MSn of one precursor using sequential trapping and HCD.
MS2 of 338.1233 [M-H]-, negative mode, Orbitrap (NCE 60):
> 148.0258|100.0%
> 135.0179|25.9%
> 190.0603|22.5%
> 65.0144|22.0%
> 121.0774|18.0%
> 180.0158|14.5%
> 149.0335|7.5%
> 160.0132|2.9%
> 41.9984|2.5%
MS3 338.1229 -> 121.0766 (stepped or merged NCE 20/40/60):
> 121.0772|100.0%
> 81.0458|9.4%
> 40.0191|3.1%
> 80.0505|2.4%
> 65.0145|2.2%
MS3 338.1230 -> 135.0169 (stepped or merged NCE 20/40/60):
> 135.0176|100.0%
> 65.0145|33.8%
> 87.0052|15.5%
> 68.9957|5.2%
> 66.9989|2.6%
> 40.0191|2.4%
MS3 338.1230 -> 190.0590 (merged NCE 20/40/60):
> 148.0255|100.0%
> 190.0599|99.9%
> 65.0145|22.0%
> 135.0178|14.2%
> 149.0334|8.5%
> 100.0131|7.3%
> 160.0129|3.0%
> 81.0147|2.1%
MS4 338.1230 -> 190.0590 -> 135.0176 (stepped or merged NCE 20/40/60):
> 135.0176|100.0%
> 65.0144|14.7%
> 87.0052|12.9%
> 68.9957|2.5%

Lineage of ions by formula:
C15H15F3N5O- -(C8H6F3N3O)-> C7H9N2-
C15H15F3N5O- -(C11H13N3O)-> C4H2F3N2-
C15H15F3N5O- -(C8H8N2O)-> C7H7F3N3- -(C3H5N)-> C4H2F3N2-
FORMULA: C15H16F3N5O
SMILES: Cc1cc(NC(=O)N2CCn3nc(C(F)(F)F)cc3C2)cc(C)n1
